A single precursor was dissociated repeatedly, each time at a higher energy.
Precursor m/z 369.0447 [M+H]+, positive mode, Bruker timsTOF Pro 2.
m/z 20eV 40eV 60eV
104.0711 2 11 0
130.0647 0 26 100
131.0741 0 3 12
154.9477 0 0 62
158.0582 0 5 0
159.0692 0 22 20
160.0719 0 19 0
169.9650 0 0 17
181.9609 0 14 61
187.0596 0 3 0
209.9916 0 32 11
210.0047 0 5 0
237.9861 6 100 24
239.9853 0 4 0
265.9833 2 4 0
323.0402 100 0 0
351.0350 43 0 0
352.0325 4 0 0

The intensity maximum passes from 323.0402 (C14H16BrN2O2+) at low energy to 130.0647 (C9H8N+) at high energy.
fragments	351.0350 C15H16BrN2O3+; 323.0402 C14H16BrN2O2+; 237.9861 C10H9BrNO+; 209.9916 C9H9BrN+; 181.9609 C7H5BrN+; 159.0692 C10H9NO+; 131.0741 C9H9N+; 130.0647 C9H8N+
formula	C15H17BrN2O4
smiles	CC(C(=O)O)N(C)C(=O)C1CCN(c2cccc(Br)c2)C1=O
